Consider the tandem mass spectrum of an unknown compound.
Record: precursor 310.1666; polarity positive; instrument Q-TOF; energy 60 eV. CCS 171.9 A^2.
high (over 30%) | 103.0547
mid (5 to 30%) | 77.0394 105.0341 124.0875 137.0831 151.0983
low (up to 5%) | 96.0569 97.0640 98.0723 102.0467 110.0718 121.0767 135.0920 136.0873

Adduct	[M+H]+
Formula	C17H19N5O
Smiles	CCc1nnc2n1CCN(Cc1ncc(-c3ccccc3)o1)C2
